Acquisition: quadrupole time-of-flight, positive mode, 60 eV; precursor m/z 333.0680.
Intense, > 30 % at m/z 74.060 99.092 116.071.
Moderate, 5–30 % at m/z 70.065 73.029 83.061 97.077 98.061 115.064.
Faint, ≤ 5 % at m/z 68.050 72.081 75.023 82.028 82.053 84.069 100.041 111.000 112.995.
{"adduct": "[M+H]+", "candidate_formulas": "C10H18ClFN2O5S (-0.5 ppm), C13H17ClN2O4S (+2.9 ppm), C8H18Cl2N6O2S (+5.5 ppm); 103 CHNOPSFCl formulas within 10 ppm", "formula": "C13H17ClN2O4S", "groups": "carboxylic acid; tertiary amine; sulfonamide; benzene ring; piperazine; aryl chloride", "smiles": "O=C(O)CCN1CCN(S(=O)(=O)c2ccccc2Cl)CC1"}
